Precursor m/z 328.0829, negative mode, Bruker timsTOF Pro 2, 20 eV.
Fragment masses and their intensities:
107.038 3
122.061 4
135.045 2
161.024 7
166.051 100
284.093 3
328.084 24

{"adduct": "[M-H]-", "formula": "C17H15NO6", "rdbe": "11", "groups": "carboxylic acid, amide, methoxy, benzene ring", "smiles": "COc1ccc(NC(=O)Cc2ccc3c(c2)OCO3)c(C(=O)O)c1"}
